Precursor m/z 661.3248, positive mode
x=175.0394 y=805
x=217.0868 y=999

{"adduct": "[2M+H]+", "formula": "C18H22N2O4", "smiles": "CCCOc1ccc2c(c1)OCC(C(=O)N1CCC(C(N)=O)C1)=C2", "instrument": "Bruker timsTOF Pro 2", "collision_energy": "60 eV", "ccs": "256.1"}
